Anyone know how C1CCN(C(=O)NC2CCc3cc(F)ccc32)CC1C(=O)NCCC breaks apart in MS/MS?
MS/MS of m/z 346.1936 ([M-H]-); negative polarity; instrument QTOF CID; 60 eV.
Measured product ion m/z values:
100.0770:100[C5H10NO-] 133.0457:3[C9H6F-] 169.1333:29[C9H17N2O-] 169.1405:6
CCS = 183.3
